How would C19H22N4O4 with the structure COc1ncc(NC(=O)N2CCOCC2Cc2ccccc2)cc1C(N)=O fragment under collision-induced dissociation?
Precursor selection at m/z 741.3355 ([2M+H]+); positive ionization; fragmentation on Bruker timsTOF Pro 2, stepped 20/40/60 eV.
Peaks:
strong (>30%): 194.0565 [C8H8N3O3+] 371.1720 [C19H23N4O4+]
medium (5-30%): 177.0297 [C8H5N2O3+] 178.1228 [C11H16NO+] 354.1451 [C19H20N3O4+]
